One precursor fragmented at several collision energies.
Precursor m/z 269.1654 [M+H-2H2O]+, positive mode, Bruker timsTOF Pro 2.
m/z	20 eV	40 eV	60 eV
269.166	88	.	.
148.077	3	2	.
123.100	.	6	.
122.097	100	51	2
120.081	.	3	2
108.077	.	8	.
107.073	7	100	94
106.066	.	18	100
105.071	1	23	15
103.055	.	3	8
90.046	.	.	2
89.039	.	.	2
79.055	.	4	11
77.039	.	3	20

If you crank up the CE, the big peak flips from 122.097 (C8H12N+) to 106.066 (C7H8N+).
Question: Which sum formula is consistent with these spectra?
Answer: C17H24N2O3
Question: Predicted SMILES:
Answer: COC(=O)CN1CCC(NC2CCOc3ccccc32)CC1
